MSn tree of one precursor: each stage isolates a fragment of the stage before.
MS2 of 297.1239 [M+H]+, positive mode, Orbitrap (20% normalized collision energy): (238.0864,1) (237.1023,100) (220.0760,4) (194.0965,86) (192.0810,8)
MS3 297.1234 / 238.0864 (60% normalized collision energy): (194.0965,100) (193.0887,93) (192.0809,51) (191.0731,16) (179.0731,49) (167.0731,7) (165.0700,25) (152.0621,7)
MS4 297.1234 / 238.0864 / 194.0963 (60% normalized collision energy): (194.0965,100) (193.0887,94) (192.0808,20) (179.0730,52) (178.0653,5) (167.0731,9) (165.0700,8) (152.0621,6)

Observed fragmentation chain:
C17H17N2O3+, minus C2H5NO gives C15H12NO2+, minus CO2 gives C14H12N+
{"formula": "C17H16N2O3", "class": "Benzazepines / Dibenzazepines", "smiles": "CC(=O)OC1Cc2ccccc2N(C(N)=O)c2ccccc21", "name": "Eslicarbazepine acetate"}
